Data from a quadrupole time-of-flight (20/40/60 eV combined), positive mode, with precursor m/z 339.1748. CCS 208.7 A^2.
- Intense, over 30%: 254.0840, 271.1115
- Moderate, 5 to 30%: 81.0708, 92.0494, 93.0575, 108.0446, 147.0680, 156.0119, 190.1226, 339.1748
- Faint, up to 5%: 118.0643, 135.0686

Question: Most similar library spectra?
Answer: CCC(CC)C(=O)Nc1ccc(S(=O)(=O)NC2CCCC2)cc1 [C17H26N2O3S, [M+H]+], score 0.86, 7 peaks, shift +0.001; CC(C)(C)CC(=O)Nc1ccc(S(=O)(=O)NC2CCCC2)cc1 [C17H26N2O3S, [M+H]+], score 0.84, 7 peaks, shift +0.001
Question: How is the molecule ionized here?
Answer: [M+H]+
Question: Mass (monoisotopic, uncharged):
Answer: 338.1664
Question: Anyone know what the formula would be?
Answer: C17H26N2O3S
Question: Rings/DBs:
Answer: 6
Question: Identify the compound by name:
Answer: N-[4-(cyclopentylsulfamoyl)phenyl]-4-methylpentanamide
Question: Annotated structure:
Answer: CC(C)CCC(=O)Nc1ccc(S(=O)(=O)NC2CCCC2)cc1
